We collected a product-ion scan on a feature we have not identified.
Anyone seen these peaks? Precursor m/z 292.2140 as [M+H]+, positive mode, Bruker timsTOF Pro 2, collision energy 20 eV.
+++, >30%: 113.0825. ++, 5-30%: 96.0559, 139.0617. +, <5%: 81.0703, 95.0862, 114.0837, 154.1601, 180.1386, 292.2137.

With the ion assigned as [M+H]+, the free molecule has mass 292.2140 - 1.0073 = 291.2067.
The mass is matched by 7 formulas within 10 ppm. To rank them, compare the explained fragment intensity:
C15H25N5O +2.8 ppm, 97%
C13H30N3O2P -2.9 ppm, 79%
C12H26FN5O2 -1.1 ppm, 77%
C14H29NO5 +7.4 ppm, 76%
Record: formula C15H25N5O; mass accuracy +2.8 ppm; RDBE 6; chosen by fragment support.
Reading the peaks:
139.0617 C5H7N4O+, loss of C10H19N
113.0825 C4H9N4+, loss of C11H17NO
96.0559 C4H6N3+, loss of C11H20N2O
Fragment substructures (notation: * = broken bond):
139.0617 *C(=O)NCc1ncn(C)n1
113.0825 *NCc1ncn(C)n1
96.0559 *Cc1ncn(C)n1
Identified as Cn1cnc(CNC(=O)NCC2CC2C2CCCCC2)n1 (molecular formula C15H25N5O).
